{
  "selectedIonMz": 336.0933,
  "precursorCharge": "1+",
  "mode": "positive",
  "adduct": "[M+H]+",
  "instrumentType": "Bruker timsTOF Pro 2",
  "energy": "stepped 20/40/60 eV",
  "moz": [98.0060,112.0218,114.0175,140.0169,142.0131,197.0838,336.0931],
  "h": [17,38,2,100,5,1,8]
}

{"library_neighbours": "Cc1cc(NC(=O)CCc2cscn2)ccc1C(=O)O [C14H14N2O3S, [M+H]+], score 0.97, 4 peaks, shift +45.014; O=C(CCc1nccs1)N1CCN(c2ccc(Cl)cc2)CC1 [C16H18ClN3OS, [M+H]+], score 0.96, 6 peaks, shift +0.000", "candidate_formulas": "C16H18ClN3OS (+0.3 ppm), C13H13N5O6 (-1.7 ppm), C12H17NO10 (+2.3 ppm); 82 CHNOPSFCl formulas within 10 ppm", "formula": "C16H18ClN3OS", "smiles": "N1(c2cccc(Cl)c2)CCN(C(=O)CCc2nccs2)CC1"}
